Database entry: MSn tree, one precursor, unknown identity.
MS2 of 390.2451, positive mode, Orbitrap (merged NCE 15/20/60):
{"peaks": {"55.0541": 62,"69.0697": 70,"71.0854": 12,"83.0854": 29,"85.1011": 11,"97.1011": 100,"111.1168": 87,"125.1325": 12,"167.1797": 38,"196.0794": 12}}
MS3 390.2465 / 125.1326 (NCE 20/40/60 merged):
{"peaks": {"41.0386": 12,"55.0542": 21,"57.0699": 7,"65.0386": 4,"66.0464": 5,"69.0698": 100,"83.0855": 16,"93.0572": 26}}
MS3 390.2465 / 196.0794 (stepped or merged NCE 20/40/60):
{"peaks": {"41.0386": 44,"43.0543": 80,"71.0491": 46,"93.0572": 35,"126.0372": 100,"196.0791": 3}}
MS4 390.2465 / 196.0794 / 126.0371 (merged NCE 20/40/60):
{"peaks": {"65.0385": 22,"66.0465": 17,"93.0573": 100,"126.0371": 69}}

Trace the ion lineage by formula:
C23H36NO2S+, minus C14H19NO2S gives C9H17+
C23H36NO2S+, minus C13H22O gives C10H14NOS+, minus C4H6O gives C6H8NS+
Adduct: [M+H]+
Formula: C23H35NO2S
Smiles: CCC(CC)CC1(C(=O)Nc2ccccc2SC(=O)C(C)C)CCCCC1
Name: Dalcetrapib
